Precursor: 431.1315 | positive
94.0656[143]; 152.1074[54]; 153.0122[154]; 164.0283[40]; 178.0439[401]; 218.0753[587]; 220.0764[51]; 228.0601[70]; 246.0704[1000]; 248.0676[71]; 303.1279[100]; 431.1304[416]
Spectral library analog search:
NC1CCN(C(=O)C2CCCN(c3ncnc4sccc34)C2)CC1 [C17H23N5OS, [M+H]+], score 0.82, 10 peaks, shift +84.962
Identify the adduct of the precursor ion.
[M+H]+
What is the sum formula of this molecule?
C21H23ClN4O2S
Annotated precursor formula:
C21H24ClN4O2S+
Assign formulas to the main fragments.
246.0704 C12H12N3OS+, 218.0753 C11H12N3S+, 178.0439 C8H8N3S+
Total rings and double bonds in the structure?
12
What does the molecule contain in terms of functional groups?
amide; benzene ring; piperidine; thiophene; pyrimidine; aryl chloride
Structure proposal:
CC(CNC(=O)C1CCCN(c2ncnc3sccc23)C1)Oc1ccc(Cl)cc1
Which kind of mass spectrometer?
Bruker timsTOF Pro 2
CE:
40 eV
CCS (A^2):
190.6
